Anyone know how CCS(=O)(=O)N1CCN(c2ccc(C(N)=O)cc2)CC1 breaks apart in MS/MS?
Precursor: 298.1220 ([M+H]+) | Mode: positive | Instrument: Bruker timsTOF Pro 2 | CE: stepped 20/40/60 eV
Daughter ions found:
163.0872 100 C9H11N2O+
298.1227 47 C13H20N3O3S+
205.1216 41
160.1001 24 C10H12N2+
120.0812 22 C8H10N+
281.0953 15 C13H17N2O3S+
132.0448 9 C8H6NO+
149.0717 6 C8H9N2O+
255.1170 4 C12H19N2O2S+
